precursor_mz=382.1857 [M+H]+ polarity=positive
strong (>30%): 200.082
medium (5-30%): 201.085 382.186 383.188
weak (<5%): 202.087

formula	C18H22F3N5O
smiles	CCc1nc(-c2ccc(C(=O)N3CCCN(CC(F)(F)F)CC3)cc2)n[nH]1
instrument	Bruker timsTOF Pro 2
collision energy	20 eV
ccs	191.3
